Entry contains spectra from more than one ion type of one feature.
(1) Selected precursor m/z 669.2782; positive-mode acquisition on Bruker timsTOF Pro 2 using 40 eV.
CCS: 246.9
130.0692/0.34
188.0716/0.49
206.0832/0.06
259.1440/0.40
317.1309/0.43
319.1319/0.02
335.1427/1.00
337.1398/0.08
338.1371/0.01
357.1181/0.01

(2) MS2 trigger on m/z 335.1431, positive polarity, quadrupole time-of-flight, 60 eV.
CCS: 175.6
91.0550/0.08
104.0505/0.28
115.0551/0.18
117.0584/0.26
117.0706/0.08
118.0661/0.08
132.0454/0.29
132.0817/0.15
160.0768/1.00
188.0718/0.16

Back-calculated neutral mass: 334.1355 from 669.2782 as [2M+H]+; 334.1358 from 335.1431 as [M+H]+.
{"formula": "C17H22N2O3S", "fragments": "from the [2M+H]+ precursor, 335.1427 C17H23N2O3S+; 259.1440 C15H19N2O2+; 188.0716 C11H10NO2+; 130.0692 C6H12NS+", "smiles": "CC1(C)CN(C(=O)c2cccc(N3CCCC3=O)c2)CCS1=O"}
